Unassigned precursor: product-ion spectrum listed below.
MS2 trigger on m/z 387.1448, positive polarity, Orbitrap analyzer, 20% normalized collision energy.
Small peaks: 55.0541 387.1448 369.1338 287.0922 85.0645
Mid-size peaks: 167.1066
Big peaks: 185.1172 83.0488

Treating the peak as [M+H]+ leaves a neutral of 387.1448 - 1.0073 = 386.1375 Da.
The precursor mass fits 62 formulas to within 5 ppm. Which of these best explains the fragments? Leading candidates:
C14H22N6O5S +0.7 ppm, 100%
C22H18N4O3 -1.0 ppm, 100%
C21H22O7 +2.5 ppm, 100%
Candidate C21H22O7 preferred (+2.5 ppm, RDBE 11); candidates such as C22H18N4O3 achieve the same coverage only with more heteroatom kinds.
Main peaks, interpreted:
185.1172 C10H17O3+, loss of C11H6O4
167.1066 C10H15O2+, loss of C11H8O5
83.0488 C5H7O+, loss of C16H16O6
55.0541 C4H7+, loss of C17H16O7
Each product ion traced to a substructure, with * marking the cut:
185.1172 *CC(OC(=O)C(C)=CC)C(C)(C)O
167.1066 *CC(OC(=O)C(C)=CC)C(*)(C)C
83.0488 *C(=O)C(C)=CC
55.0541 *C(C)=CC
Spectrum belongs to Ostruthol (C21H22O7); structure given as CC=C(C)C(=O)OC(COc1c2ccoc2cc2oc(=O)ccc12)C(C)(C)O.
Stereochemistry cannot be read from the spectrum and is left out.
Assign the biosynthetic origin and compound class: Shikimates and Phenylpropanoids; Coumarins
